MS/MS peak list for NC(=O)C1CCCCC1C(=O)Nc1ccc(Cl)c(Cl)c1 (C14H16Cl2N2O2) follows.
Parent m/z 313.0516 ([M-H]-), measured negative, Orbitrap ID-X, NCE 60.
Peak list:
41.998	128 = CNO-
88.019	36 = C6H2N-
123.996	197 = C6H3ClN-
124.076	36 = C7H10NO-
152.071	1000 = C8H10NO2-
159.972	966 = C6H4Cl2N-
